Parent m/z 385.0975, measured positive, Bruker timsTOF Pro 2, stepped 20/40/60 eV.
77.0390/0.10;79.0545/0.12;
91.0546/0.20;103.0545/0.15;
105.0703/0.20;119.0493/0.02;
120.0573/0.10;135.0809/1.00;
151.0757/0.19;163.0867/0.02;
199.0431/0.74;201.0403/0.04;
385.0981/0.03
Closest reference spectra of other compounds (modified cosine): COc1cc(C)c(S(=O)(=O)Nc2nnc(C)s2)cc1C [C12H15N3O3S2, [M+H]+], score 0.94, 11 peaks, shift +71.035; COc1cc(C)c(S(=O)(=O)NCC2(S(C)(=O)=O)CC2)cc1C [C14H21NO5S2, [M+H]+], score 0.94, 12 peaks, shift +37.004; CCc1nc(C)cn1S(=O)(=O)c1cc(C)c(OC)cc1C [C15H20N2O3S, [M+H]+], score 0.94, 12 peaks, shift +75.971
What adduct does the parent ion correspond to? [M+H]+
Formula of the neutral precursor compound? C18H16N4O4S
Give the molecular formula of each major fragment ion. 199.0431 C9H11O3S+; 135.0809 C9H11O+; 105.0703 C8H9+; 103.0545 C8H7+; 91.0546 C7H7+; 79.0545 C6H7+; 77.0390 C6H5+
Compound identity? N-[5-(3-cyanophenyl)-1,3,4-oxadiazol-2-yl]-4-methoxy-2,5-dimethylbenzene-1-sulfonamide
Report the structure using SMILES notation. COc1cc(C)c(S(=O)(=O)Nc2nnc(-c3cccc(C#N)c3)o2)cc1C
